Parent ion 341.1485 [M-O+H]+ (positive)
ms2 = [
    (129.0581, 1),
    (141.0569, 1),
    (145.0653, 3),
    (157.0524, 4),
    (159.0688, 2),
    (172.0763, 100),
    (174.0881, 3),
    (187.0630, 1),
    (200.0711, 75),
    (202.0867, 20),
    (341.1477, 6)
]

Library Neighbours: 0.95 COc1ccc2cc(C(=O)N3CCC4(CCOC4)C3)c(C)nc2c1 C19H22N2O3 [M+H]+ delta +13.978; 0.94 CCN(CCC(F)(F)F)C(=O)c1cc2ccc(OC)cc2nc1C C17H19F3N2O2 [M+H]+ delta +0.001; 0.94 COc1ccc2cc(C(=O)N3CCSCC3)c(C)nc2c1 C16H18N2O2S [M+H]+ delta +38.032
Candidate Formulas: C22H25ClS (-1.2 ppm), C19H20N2O5 (-3.0 ppm), C10H22FN6O5P (-3.4 ppm), C19H26ClFOS (-4.4 ppm), C17H25FN2OS2 (-8.7 ppm); 78 CHNOPSFCl formulas within 10 ppm
Formula: C19H20N2O5
Fragments: 202.0867 C12H12NO2+, 200.0711 C12H10NO2+, 172.0763 C11H10NO+, 157.0524 C10H7NO+
Smiles: O=C(O)CC(NC(=O)C1CC(=O)N(Cc2ccco2)C1)c1ccccc1
Name: 3-({1-[(furan-2-yl)methyl]-5-oxopyrrolidin-3-yl}formamido)-3-phenylpropanoic acid
Instrument: Bruker timsTOF Pro 2
Collision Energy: 40 eV
Ccs: 175.9
